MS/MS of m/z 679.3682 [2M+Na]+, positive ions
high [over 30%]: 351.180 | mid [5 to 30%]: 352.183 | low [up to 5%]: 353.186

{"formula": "C18H24N4O2", "fragments": "351.180 C18H24N4NaO2+", "instrument": "Bruker timsTOF Pro 2", "collision_energy": "stepped 20/40/60 eV", "ccs": "269.5"}
